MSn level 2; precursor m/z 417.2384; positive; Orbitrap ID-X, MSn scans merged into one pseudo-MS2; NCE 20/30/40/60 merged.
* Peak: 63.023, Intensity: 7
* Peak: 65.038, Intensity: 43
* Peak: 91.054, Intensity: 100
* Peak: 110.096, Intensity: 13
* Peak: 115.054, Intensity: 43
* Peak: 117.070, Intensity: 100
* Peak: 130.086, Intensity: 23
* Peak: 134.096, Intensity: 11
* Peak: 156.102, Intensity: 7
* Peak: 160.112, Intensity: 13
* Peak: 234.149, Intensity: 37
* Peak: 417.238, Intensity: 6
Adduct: [M+H]+
Neutral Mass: 416.2311
Candidate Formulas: C23H32N2O5 (0.0 ppm), C18H35F3N2O3S (-2.2 ppm), C16H29F5N6O (-2.8 ppm); 43 CHNOPSFCl formulas within 5 ppm
Formula: C23H32N2O5
Fragments: 117.070 C9H9+; 115.054 C9H7+; 91.054 C7H7+
Smiles: CCOC(=O)C(CCc1ccccc1)NC(C)C(=O)N1C(C(=O)O)CC2CCCC21
Name: Ramipril (Altace)
